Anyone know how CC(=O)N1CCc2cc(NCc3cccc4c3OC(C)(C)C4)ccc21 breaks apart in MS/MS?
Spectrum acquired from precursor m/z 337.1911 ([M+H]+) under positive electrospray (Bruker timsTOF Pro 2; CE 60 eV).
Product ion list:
77.039 3 C6H5+
79.055 3 C6H7+
91.055 100 C7H7+
103.055 3 C8H7+
105.070 23 C8H9+
117.070 3 C9H9+
119.050 85 C8H7O+
120.081 3 C8H10N+
128.063 6 C10H8+
132.069 4 C8H8N2+
133.067 7
133.102 4 C10H13+
143.086 3 C11H11+
146.075 4 C10H10O+
147.092 29 C9H11N2+
161.097 21 C11H13O+
